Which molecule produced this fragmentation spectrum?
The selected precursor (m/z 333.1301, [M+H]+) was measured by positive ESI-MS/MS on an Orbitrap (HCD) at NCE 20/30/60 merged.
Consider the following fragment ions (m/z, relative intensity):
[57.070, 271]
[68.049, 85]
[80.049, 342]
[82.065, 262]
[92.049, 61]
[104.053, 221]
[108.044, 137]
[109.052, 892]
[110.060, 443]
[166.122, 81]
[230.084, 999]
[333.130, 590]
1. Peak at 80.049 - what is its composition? C5H6N+
2. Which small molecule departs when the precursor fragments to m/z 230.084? C4H9NS
3. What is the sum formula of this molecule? C14H24N2O3S2
4. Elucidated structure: O=S(=O)(CC(C)C)NCC(c1ccoc1)N1CCSCC1
